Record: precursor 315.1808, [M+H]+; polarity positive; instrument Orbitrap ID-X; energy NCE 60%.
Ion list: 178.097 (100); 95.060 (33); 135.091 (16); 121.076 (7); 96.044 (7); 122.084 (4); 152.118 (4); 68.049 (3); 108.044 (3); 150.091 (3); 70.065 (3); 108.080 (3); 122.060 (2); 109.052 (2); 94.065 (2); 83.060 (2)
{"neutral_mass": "314.1743", "precursor_ion": "C17H23N4O2+", "fragments": "178.097 C9H12N3O+, 135.091 C8H11N2+, 121.076 C7H9N2+, 96.044 C5H6NO+, 95.060 C5H7N2+", "formula": "C17H22N4O2", "rdbe": "9", "groups": "urea, benzene ring, pyrazole", "name": "N-(4-ethoxyphenyl)-3-[(4-methyl-1H-pyrazol-1-yl)methyl]azetidine-1-carboxamide", "smiles": "c1cc(NC(=O)N2CC(Cn3cc(C)cn3)C2)ccc1OCC"}
